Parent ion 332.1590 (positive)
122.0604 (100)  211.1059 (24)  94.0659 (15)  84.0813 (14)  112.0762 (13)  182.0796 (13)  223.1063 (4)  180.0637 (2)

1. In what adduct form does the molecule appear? [M+H]+
2. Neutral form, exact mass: 331.1508
3. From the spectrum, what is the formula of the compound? C15H20F3N3O2
4. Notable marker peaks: 84.0813 = tetrahydropyridinium (piperidine type)
5. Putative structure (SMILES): Cc1ccc(O)c(CN2CCCC(C(=O)NCC(F)(F)F)C2)n1
6. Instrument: Bruker timsTOF Pro 2
7. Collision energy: 40 eV
8. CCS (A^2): 170.4
